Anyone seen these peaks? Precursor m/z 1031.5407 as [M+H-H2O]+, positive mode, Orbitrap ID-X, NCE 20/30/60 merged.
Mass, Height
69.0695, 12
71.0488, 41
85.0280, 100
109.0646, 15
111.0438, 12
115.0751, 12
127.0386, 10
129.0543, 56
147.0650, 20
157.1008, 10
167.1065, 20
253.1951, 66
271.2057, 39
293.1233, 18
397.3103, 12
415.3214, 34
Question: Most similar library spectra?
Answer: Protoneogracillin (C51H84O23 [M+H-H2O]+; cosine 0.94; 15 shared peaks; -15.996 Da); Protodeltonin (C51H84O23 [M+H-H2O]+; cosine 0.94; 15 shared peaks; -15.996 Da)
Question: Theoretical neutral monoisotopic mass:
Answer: 1048.5454
Question: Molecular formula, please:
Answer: C51H84O22
Question: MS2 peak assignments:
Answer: 293.1233 C12H21O8+; 147.0650 C6H11O4+; 129.0543 C6H9O3+; 127.0386 C6H7O3+; 111.0438 C6H7O2+; 85.0280 C4H5O2+; 71.0488 C4H7O+; 69.0695 C5H9+
Question: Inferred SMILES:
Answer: CC(CCC1(O)OC2CC3C4CC=C5CC(OC6OC(CO)C(OC7OC(C)C(O)C(O)C7O)C(O)C6OC6OC(C)C(O)C(O)C6O)CCC5(C)C4CCC3(C)C2C1C)COC1OC(CO)C(O)C(O)C1O
Question: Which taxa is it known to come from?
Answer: Tribulus terrestris, Trigonella foenum-graecum, Asparagus officinalis, among others
